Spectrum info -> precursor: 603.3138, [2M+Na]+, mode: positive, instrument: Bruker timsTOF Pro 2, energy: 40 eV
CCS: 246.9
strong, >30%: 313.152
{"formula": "C16H22N2O3"}
